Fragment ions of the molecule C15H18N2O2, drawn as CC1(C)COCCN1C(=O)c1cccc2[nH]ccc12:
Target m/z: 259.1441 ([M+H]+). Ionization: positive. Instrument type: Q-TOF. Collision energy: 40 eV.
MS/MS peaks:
ions <- data.frame(mz = c(89.0395, 116.0502, 143.0611, 144.0452, 187.0877),
  int = c(6, 95, 7, 100, 6),
  ion = c(NA, "C8H6N+", "C9H7N2+", "C9H6NO+", "C11H11N2O+"))
